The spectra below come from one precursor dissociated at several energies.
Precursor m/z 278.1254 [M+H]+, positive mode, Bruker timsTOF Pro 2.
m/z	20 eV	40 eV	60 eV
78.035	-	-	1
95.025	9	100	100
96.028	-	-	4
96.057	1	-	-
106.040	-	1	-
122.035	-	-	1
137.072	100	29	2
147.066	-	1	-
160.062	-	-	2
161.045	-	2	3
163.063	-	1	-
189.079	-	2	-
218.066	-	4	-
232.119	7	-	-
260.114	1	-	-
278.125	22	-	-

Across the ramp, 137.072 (C7H9N2O+) is the base peak at the low end and 95.025 (C4H3N2O+) at the high end.
Anyone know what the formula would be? C12H15N5O3. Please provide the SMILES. CC(C)n1ccc(C(=O)Nc2cnn(CC(=O)O)c2)n1.
